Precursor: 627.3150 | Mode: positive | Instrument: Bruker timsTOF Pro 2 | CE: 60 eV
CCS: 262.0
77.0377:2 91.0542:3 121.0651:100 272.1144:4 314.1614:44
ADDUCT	[2M+H]+
FORMULA	C16H19N5O2
DIAGNOSTIC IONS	91.0542 = benzyl/tropylium
SMILES	COc1cccc(CNC(=O)Nc2nn(C(C)C)cc2C#N)c1
